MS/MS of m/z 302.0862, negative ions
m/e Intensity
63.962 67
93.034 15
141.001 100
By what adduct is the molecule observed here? [M-H]-. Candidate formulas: C8H19ClFN5O2S (+0.9 ppm), C16H15ClFN3 (-1.2 ppm), C10H16F3NO6 (+1.7 ppm), C16H17NO3S (+1.9 ppm); 19 CHNOPSFCl formulas within 5 ppm. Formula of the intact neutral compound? C16H17NO3S. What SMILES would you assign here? Cc1ccccc1NC(=O)CCS(=O)(=O)c1ccccc1. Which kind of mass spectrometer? Orbitrap ID-X. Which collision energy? 60% (normalized).
